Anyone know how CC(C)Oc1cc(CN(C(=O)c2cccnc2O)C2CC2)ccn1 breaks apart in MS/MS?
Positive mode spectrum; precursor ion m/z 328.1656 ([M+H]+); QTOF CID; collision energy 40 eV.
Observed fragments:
strong (>30%): 122.025 [C6H4NO2+] 165.103 [C9H13N2O+]
medium (5-30%): 94.029 [C5H4NO+] 96.045 [C5H6NO+] 108.044 [C6H6NO+] 109.053 [C6H7NO+] 120.082 [C8H10N+] 148.075 [C9H10NO+]
Collision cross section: 175.7
